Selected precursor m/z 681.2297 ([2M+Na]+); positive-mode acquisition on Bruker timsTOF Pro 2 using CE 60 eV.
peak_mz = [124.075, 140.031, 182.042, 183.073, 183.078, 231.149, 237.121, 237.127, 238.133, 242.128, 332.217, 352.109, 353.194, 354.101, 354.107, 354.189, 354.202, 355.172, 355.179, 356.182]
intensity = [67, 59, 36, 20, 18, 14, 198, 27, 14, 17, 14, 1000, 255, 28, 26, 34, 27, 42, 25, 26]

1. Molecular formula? C17H19N3O2S
2. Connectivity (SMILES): c1c(OCC)cccc1C(C)NC(=O)Cc1cn2ccsc2n1
3. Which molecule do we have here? N-[1-(3-ethoxyphenyl)ethyl]-2-{imidazo[2,1-b][1,3]thiazol-6-yl}acetamide
